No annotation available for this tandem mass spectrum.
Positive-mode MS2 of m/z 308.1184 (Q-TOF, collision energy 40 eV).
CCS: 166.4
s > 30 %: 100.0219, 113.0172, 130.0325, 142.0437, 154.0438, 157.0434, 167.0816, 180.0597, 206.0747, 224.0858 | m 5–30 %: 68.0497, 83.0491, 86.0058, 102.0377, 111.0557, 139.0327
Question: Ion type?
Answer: [M+H]+
Question: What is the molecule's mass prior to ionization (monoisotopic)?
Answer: 307.1103
Question: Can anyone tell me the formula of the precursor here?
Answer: C13H18N5O2S+
Question: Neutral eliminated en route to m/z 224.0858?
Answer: C3H4N2O
Question: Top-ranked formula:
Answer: C13H17N5O2S
Question: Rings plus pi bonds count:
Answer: 8
Question: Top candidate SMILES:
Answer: Cc1noc(C2CCC(CNc3nc(C4CC4)ns3)O2)n1
